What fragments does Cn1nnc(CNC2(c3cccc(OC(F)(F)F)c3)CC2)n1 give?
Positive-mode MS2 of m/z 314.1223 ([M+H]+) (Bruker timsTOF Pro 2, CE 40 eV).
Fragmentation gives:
115.055[999]
218.080[778] "C10H11F3NO+"
135.061[251]
201.053[234] "C10H8F3O+"
133.046[157]
242.079[106]
214.048[102] "C10H7F3NO+"
109.046[92]
